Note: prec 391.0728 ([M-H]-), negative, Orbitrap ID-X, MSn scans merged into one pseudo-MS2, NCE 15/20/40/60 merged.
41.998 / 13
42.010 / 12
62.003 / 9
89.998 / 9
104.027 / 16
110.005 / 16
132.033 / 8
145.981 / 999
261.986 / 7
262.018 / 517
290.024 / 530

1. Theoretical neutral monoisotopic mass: 392.0800
2. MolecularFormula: C16H14ClFN6O3
3. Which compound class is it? Organoheterocyclic compounds > Azoles > Tetrazoles
4. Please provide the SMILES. NC(CC(=O)O)Cn1nnc(-c2ccc(Oc3ncc(Cl)cc3F)cc2)n1
